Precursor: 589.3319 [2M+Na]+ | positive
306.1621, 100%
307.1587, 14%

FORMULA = C14H25N3OS
FRAGMENTS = 306.1621 C14H25N3NaOS+
RDBE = 4
INSTRUMENT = Bruker timsTOF Pro 2
COLLISION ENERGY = 20 eV
CCS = 257.3
